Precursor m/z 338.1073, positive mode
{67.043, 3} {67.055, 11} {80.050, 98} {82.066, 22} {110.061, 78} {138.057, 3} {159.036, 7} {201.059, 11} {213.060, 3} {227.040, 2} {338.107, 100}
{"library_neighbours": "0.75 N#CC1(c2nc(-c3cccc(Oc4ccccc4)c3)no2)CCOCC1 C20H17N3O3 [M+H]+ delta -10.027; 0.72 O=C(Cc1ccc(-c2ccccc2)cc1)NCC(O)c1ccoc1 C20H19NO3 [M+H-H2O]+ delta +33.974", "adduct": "[M+H]+", "candidate_formulas": "C14H13F2N5O3 (+4.1 ppm), C11H19F4NO4S (+8.7 ppm), C14H19N5OS2 (-9.1 ppm), C15H25Cl2NOS (-10.0 ppm); 74 CHNOPSFCl formulas within 10 ppm", "formula": "C14H13F2N5O3", "precursor_ion": "C14H14F2N5O3+", "smiles": "N#CC1(c2nc(-c3cnc(OCC(F)F)cn3)no2)CCOCC1", "instrument": "Bruker timsTOF Pro 2", "collision_energy": "20/40/60 eV combined", "ccs": "184.4"}
